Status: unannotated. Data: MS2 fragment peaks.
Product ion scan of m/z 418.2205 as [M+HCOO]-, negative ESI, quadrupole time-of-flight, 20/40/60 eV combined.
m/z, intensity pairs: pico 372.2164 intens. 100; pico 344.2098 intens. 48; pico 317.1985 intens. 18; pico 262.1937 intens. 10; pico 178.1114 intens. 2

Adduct [M+HCOO]- -> M = 418.2205 - 44.9982 = 373.2223 Da
Elemental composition C18H27N7O2 (-0.9 ppm, RDBE 9), picked from 39 formulas within 10 ppm.
With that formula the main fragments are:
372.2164 C18H26N7O2-, loss of formic acid from the adduct (CH2O2)
262.1937 C15H24N3O-, loss of C4H4N4O3
Structure: O=C(Cn1cnnn1)N1CCCC(Cc2nc(C3CCCCCC3)no2)C1 (C18H27N7O2).
